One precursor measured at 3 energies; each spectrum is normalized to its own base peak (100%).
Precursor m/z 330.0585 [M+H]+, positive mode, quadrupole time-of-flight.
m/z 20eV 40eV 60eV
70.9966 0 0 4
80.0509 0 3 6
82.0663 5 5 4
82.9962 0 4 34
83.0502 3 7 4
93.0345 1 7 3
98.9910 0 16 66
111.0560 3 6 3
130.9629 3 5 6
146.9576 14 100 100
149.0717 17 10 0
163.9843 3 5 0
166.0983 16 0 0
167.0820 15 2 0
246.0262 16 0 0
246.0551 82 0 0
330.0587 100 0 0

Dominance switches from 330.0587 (C12H16N3O4S2+) to 146.9576 (C4H3O2S2+) across the collision energy range.
1. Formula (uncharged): C12H15N3O4S2
2. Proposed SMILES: Cc1noc(C2CCC(CNS(=O)(=O)c3cccs3)O2)n1
